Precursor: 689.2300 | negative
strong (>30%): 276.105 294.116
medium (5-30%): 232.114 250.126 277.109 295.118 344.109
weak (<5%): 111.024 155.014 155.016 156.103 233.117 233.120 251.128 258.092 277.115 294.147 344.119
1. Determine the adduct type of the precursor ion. [2M-H]-
2. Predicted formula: C16H18F3NO4
3. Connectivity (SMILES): O=C(O)CCC1CCCN(C(=O)c2ccc(F)cc2OC(F)F)C1
4. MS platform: Bruker timsTOF Pro 2
5. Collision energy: 60 eV
6. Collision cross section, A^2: 240.6
